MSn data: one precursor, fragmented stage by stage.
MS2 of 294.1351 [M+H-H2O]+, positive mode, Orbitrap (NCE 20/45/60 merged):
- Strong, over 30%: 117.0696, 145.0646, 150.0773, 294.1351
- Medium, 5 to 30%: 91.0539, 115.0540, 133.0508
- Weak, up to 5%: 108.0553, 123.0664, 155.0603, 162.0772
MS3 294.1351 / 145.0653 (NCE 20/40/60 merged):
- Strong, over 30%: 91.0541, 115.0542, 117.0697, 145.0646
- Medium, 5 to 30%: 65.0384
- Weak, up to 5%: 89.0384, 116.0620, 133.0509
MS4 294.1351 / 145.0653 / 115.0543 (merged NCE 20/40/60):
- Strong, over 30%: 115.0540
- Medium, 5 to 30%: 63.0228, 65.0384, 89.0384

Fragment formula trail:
C16H16N5O+, minus C6H7N5 gives C10H9O+, minus CH2O gives C9H7+
From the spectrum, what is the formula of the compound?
C16H17N5O2
Output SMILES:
Cn1cnc2c(NCC3(O)CCOc4ccccc43)ncnc21
